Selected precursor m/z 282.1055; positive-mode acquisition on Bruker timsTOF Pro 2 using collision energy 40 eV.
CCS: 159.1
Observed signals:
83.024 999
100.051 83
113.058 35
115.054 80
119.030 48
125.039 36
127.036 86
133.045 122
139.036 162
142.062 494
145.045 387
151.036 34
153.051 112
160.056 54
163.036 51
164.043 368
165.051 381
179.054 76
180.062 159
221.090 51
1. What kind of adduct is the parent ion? [M+H]+
2. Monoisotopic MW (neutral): 281.0976
3. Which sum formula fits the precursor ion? C13H14F2N3O2+
4. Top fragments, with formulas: 165.051 C10H7F2+, 145.045 C10H6F+, 142.062 C5H8N3O2+, 139.036 C8H5F2+, 83.024 C3H3N2O+
5. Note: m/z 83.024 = C3H3N2O+
6. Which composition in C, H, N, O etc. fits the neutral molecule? C13H13F2N3O2
7. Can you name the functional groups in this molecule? alcohol; aniline nitrogen; benzene ring; pyrrolidine; aryl fluoride
8. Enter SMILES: Cc1nnc(N2CC(O)CC2c2ccc(F)c(F)c2)o1
